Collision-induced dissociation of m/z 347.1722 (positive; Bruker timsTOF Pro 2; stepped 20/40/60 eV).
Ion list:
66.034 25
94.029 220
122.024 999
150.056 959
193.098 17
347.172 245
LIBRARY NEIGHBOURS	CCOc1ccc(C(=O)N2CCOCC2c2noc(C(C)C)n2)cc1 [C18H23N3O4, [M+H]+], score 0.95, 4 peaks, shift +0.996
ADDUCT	[M+H]+
FORMULA	C17H22N4O4
FRAGMENTS	150.056 C8H8NO2+; 122.024 C6H4NO2+; 94.029 C5H4NO+
GROUPS	amide, pyridine, morpholine
SMILES	CCOc1ccc(C(=O)N2CCOC(c3nnc(C(C)C)o3)C2)cn1
